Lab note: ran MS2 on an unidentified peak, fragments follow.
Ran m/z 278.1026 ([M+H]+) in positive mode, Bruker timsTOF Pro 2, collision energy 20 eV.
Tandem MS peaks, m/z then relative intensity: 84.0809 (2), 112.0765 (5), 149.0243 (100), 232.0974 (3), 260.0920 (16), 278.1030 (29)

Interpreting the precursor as [M+H]+ gives M = 278.1026 - 1.0073, i.e. 277.0953 Da.
Against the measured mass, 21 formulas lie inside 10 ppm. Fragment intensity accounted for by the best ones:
C14H15NO5 +1.1 ppm, 100%
C12H17F2NO2S +1.9 ppm, 100%
C9H18F3NO3S -2.3 ppm, 96%
C11H16FNO6 -3.0 ppm, 21%
C9H16ClN5O3 +4.2 ppm, 21%
Candidate C14H15NO5 preferred (+1.1 ppm, RDBE 8); candidates such as C12H17F2NO2S achieve the same coverage only with more heteroatom kinds.
What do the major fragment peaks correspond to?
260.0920 C14H14NO4+, loss of water (H2O)
232.0974 C13H14NO3+, loss of formic acid (or H2O + CO) (CH2O2)
149.0243 C8H5O3+, loss of C6H11NO2
112.0765 C6H10NO+, loss of C8H6O4
Fragments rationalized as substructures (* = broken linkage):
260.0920 *C(=O)C1CCCN(C(=O)c2cccc3c2OCO3)C1
232.0974 *C1CCCN(C(=O)c2cccc3c2OCO3)C1
149.0243 *C(=O)c1cccc2c1OCO2
Structure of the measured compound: 1-(1,3-dioxaindane-4-carbonyl)piperidine-3-carboxylic acid, C14H15NO5, O=C(O)C1CCCN(C(=O)c2cccc3c2OCO3)C1.
